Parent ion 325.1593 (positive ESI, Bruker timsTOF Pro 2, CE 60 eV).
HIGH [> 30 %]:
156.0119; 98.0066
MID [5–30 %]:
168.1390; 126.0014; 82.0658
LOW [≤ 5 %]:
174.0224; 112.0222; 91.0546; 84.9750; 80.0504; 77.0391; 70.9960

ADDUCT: [M+H]+
FORMULA: C16H24N2O3S
SMILES: COCc1nc(C(=O)N2CCC(C3CCCOC3)CC2)cs1
